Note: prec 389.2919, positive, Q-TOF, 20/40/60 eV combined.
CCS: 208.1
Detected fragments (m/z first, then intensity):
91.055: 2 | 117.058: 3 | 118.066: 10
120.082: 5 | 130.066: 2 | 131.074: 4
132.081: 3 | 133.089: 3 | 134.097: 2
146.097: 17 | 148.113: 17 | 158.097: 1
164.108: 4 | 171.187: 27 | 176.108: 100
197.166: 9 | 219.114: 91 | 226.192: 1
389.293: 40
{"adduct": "[M+H]+", "neutral_mass": "388.2838", "formula": "C22H36N4O2", "groups": "tertiary amine, aniline nitrogen, urea, benzene ring, piperazine, morpholine", "smiles": "CC(C)(C)CCN1CCN(C(=O)NCc2ccccc2N2CCOCC2)CC1"}
